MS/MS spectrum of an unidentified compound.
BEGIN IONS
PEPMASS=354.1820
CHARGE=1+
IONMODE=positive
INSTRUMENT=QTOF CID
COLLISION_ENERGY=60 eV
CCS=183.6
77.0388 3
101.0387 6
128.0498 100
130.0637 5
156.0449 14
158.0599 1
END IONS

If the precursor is [M+H]+, then M = 354.1820 - 1.0073 = 353.1747 Da.
Elemental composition C20H23N3O3 (+2.2 ppm, RDBE 11), picked from 46 formulas within 10 ppm.
Proposed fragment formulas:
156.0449 C10H6NO+, loss of C10H18N2O2
130.0637 C9H8N+, loss of C11H16N2O3
128.0498 C9H6N+, loss of C11H18N2O3
101.0387 C8H5+, loss of C12H19N3O3
Fragment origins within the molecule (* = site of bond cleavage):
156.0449 *C(=O)c1cncc2ccccc12
130.0637 *c1cncc2ccccc12
128.0498 *c1cncc2ccccc12
This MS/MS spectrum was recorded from NC(=O)C1CCOC1C1CCN(C(=O)c2cncc3ccccc23)CC1, which has the formula C20H23N3O3.
